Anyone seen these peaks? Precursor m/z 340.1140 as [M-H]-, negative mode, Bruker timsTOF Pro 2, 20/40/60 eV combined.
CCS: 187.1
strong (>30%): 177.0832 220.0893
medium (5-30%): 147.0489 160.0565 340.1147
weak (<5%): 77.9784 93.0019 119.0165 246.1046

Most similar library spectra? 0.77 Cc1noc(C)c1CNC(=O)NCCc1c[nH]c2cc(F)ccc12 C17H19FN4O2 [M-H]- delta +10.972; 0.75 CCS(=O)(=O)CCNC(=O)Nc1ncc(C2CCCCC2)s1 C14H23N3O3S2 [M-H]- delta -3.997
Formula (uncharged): C15H20FN3O3S
Can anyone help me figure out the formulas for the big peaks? 246.1046 C13H13FN3O-, 220.0893 C11H11FN3O-, 177.0832 C10H10FN2-
Enter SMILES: CC(CS(C)(=O)=O)NC(=O)NCCc1c[nH]c2ccc(F)cc12
